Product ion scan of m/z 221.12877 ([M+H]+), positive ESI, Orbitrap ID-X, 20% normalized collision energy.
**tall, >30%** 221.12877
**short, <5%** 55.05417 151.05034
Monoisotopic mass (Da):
220.1212
Formula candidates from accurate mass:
C12H16N2O2 (+1.4 ppm), C9H17FN2O3 (-3.8 ppm)
Determine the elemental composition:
C12H16N2O2
Double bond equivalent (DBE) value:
6
Canonical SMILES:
CC1CCCCN1c1cc(C(=O)O)ccn1
